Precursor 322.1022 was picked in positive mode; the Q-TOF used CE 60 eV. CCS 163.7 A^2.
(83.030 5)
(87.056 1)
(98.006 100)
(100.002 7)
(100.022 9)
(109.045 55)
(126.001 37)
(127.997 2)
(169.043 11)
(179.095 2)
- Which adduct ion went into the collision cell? [M+H]+
- Candidate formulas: C15H16FN3O2S (+0.6 ppm), C23H12FN (-1.4 ppm), C10H16F5N3OS (+4.7 ppm), C9H16ClF4N5O (-9.4 ppm); 61 CHNOPSFCl formulas within 10 ppm
- Based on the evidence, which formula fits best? C15H16FN3O2S
- Exercise: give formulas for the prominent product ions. 169.043 C7H9N2OS+; 126.001 C5H4NOS+; 109.045 C7H6F+; 100.022 C4H6NS+; 98.006 C4H4NS+
- Number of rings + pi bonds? 9
- Which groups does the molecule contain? amide, benzene ring, thiazole, aryl fluoride
- What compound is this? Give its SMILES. Cc1ncc(C(=O)NCCNC(=O)Cc2ccc(F)cc2)s1
